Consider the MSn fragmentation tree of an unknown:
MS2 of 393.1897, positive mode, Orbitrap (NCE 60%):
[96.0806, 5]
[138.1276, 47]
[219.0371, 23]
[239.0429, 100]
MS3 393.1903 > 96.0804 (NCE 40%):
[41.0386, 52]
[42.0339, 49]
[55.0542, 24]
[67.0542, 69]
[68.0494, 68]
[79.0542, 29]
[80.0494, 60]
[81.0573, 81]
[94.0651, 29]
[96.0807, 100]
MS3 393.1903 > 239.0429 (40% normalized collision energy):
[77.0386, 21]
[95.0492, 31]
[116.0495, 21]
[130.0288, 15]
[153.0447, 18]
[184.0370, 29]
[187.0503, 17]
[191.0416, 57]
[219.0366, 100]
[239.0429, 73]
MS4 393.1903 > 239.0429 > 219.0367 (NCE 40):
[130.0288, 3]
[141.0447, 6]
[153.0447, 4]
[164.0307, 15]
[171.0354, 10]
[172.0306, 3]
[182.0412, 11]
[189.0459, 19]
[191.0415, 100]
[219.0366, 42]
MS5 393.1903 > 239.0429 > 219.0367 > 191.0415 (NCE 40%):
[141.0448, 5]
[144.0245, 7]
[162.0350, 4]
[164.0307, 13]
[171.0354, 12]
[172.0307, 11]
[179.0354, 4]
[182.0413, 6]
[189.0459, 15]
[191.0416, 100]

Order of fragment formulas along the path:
C20H24F3N4O+ -(C14H14F3N3O)-> C6H10N+
C20H24F3N4O+ -(C9H18N2)-> C11H6F3N2O+ -(FH)-> C11H5F2N2O+ -(CO)-> C10H5F2N2+
{"adduct": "[M+H]+", "formula": "C20H23F3N4O", "smiles": "O=C(NCC1CCN(C2CC2)CC1)c1cnn(-c2ccccc2)c1C(F)(F)F", "name": "N-[(1-cyclopropylpiperidin-4-yl)methyl]-1-phenyl-5-(trifluoromethyl)-1H-pyrazole-4-carboxamide"}
